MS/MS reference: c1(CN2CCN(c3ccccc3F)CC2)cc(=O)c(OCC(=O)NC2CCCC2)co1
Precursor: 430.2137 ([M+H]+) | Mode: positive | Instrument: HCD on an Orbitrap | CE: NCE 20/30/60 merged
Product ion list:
30-100%:
345.124 [C18H18FN2O4+]
5-30%:
178.090 [C10H11FN2+],204.106,111.044 [C6H7O2+],430.214 [C23H29FN3O4+],177.082 [C10H10FN2+],193.113 [C11H14FN2+],191.098 [C11H12FN2+],150.071 [C9H9FN+],138.071 [C8H9FN+],109.028 [C6H5O2+],83.049 [C5H7O+]
0-5%:
70.065 [C4H8N+],55.054 [C4H7+],81.033 [C5H5O+],139.039 [C7H7O3+]
